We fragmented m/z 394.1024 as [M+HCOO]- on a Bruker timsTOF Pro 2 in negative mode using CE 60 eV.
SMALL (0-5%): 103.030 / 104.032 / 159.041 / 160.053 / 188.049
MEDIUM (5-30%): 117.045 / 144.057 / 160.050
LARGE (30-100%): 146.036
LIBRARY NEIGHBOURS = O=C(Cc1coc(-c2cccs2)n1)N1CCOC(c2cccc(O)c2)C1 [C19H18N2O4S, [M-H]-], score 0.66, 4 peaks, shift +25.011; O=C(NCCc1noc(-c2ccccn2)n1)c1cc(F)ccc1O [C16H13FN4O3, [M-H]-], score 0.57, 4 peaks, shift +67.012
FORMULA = C17H14F3N3O2
FRAGMENTS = 160.050 C8H6N3O-; 146.036 C7H4N3O-; 144.057 C8H6N3-
SMILES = O=c1c2ccncc2ncn1CC(O)Cc1ccc(C(F)(F)F)cc1
NAME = 3-{2-hydroxy-3-[4-(trifluoromethyl)phenyl]propyl}-3H,4H-pyrido[3,4-d]pyrimidin-4-one
